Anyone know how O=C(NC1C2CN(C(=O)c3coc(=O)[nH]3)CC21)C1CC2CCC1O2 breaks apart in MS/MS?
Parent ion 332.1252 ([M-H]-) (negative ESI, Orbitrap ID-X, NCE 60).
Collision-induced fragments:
41.9981, 1.00 | 68.0500, 0.24 | 81.9929, 0.17 | 83.0246, 0.20 | 84.0086, 0.46 | 127.0143, 0.21
140.0712, 0.21 | 148.0763, 0.10 | 192.1023, 0.46
